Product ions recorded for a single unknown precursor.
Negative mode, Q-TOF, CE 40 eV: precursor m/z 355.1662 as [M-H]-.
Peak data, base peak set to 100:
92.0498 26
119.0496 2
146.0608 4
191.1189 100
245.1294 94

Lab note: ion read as [M-H]-, so M = 355.1662 + 1.0073 = 356.1735 Da.
Against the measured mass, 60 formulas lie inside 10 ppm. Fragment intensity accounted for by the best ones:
C20H24N2O4 -0.4 ppm, 100%
C15H25ClN6O2 +2.0 ppm, 100%
C13H24N8O2S -2.3 ppm, 100%
C14H25N6O3P +2.5 ppm, 100%
C13H21F5N6 -3.7 ppm, 100%
Fragment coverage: C20H24N2O4 equals C13H21F5N6. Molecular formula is C20H24N2O4 (-0.4 ppm, RDBE 10).
Annotated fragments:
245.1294 C14H17N2O2-, loss of C6H6O2
191.1189 C11H15N2O-, loss of C9H8O3
146.0608 C9H8NO-, loss of C11H15NO3
92.0498 C6H6N-, loss of C14H17NO4
Q: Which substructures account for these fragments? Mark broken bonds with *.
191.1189 *Nc1ccc(C(=O)NCC(C)C)cc1
92.0498 *Nc1ccc(*)cc1
The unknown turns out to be 3-({4-[(2-methylpropyl)carbamoyl]phenyl}carbamoyl)bicyclo[2.2.1]hept-5-ene-2-carboxylic acid; its formula is C20H24N2O4 and its SMILES is CC(C)CNC(=O)c1ccc(NC(=O)C2C3C=CC(C3)C2C(=O)O)cc1.
